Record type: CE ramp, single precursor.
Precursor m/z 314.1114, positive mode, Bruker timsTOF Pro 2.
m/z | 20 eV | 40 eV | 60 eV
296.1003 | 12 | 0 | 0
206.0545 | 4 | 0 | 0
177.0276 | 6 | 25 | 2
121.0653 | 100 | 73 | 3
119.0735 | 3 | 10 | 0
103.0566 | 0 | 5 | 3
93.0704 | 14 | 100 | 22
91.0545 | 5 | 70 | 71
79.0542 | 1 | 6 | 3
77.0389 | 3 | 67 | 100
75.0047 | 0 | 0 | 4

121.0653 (C8H9O+) is most intense at low collision energy but is overtaken by 77.0389 (C6H5+) at high collision energy.
Adduct	[M+H]+
Fragments	296.1003 C14H13F3N3O+; 177.0276 C6H4F3N2O+; 121.0653 C8H9O+; 93.0704 C7H9+; 91.0545 C7H7+; 77.0389 C6H5+
Formula	C14H14F3N3O2
Smiles	Cc1c(C(F)(F)F)n[nH]c1C(=O)NCc1ccc(CO)cc1
